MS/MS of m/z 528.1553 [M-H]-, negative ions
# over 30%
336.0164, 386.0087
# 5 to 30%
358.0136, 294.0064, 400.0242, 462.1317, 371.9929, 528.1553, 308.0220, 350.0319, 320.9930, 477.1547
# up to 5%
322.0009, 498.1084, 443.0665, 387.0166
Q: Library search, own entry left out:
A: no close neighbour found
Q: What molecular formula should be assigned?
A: C26H29Cl2N5O3
Q: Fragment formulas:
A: 498.1084 C24H22Cl2N5O3-; 477.1547 C25H24ClN5O3-; 462.1317 C24H21ClN5O3-; 443.0665 C21H17Cl2N4O3-; 336.0164 C17H7ClN3O3-
Q: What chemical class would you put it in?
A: Quinolines and derivatives / Aminoquinolines and derivatives
Q: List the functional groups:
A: methoxy; tertiary amine; aniline nitrogen; nitrile; benzene ring; pyridine; piperazine
Q: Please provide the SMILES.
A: COc1cc(Nc2c(C#N)cnc3cc(OCCCN4CCN(C)CC4)c(OC)cc23)c(Cl)cc1Cl
Q: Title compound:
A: Bosutinib
Q: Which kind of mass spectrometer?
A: Orbitrap ID-X
Q: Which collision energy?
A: NCE 45
